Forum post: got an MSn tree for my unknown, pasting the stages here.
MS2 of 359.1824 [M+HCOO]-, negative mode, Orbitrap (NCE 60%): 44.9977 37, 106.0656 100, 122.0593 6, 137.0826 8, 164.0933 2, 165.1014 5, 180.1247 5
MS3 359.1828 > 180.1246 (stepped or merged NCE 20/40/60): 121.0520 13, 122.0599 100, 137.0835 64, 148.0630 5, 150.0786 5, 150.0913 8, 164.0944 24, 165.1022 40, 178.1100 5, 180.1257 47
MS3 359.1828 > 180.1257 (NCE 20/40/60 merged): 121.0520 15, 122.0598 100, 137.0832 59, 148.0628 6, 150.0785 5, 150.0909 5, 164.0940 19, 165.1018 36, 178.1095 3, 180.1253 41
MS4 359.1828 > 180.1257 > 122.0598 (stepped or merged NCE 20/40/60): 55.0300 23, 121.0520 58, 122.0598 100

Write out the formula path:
C17H23N6O3- -(C9H9NO3)-> C8H14N5-
C17H23N6O3- -(C9H9NO3)-> C8H14N5-
{"formula": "C16H22N6O", "smiles": "Cc1ccccc1NC(=O)Nc1cnc(N(C)C)nc1N(C)C"}
